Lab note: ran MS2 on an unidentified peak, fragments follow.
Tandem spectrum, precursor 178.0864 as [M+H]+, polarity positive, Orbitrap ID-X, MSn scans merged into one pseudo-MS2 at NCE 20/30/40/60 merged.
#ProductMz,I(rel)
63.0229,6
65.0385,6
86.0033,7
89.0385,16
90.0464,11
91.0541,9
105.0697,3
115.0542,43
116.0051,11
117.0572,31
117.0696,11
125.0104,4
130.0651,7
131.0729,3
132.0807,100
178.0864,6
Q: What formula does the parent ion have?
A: C10H12NO2+
Q: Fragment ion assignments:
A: 132.0807 C9H10N+, 130.0651 C9H8N+, 117.0696 C9H9+, 117.0572 C8H7N+, 115.0542 C9H7+, 91.0541 C7H7+, 90.0464 C7H6+, 89.0385 C7H5+
Q: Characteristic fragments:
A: 91.0541 = benzyl/tropylium
Q: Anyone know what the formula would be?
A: C10H11NO2
Q: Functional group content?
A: carboxylic acid, primary amine, benzene ring
Q: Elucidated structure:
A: NC1(C(=O)O)Cc2ccccc2C1
